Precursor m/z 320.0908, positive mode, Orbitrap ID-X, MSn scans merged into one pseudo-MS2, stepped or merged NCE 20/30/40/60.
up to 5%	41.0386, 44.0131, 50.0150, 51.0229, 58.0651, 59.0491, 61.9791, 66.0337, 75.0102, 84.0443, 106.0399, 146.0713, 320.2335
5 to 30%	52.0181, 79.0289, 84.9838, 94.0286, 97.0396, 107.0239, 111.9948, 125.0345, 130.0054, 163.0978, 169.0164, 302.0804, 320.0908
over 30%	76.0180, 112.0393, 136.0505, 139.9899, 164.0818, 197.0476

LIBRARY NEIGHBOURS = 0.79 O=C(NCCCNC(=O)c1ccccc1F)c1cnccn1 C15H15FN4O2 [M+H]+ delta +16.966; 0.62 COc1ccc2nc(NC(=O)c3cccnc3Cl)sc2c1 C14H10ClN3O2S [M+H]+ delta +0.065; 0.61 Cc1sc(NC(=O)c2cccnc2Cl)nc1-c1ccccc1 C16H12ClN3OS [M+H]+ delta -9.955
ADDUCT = [M+H]+
NEUTRAL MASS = 319.0836
FORMULA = C14H14ClN5O2
SMILES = O=C(NCCCNC(=O)c1cccnc1Cl)c1cnccn1
NAME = N-[3-[(2-chloropyridine-3-carbonyl)amino]propyl]pyrazine-2-carboxamide
